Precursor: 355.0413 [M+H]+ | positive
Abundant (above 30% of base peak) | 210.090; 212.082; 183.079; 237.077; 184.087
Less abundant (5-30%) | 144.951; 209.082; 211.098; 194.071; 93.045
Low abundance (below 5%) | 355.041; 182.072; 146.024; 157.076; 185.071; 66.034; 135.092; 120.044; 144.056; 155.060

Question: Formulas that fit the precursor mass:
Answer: C12H16FO7PS (+0.5 ppm), C17H11ClN4OS (-0.5 ppm), C15H7FN6O2S (+1.4 ppm), C14H6N6O6 (-2.4 ppm); 75 CHNOPSFCl formulas within 5 ppm
Question: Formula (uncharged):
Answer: C17H11ClN4OS
Question: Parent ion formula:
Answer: C17H12ClN4OS+
Question: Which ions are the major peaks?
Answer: 237.077 C13H9N4O+; 209.082 C12H9N4+; 144.951 C5H2ClOS+
Question: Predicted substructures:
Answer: amide, benzene ring, pyridine, thiophene, imidazole, aryl chloride
Question: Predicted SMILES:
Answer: O=C(Nc1ccc(-c2nc3ccncc3[nH]2)cc1)c1cc(Cl)cs1
Question: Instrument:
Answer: Orbitrap ID-X
Question: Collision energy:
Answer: NCE 60
